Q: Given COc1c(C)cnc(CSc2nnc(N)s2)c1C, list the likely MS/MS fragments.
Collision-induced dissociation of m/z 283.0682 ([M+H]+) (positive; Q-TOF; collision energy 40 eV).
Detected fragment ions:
strong (>30%): 182.064 [C9H12NOS+]
medium (5-30%): 77.039 91.054 [C7H7+] 93.070 120.081 [C8H10N+] 136.076 [C8H10NO+] 148.076 [C9H10NO+] 150.092 [C9H12NO+] 166.033 [C8H8NOS+]
weak (<5%): 102.012 [C2H4N3S+] 180.049 [C9H10NOS+] 181.056
CCS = 161.4
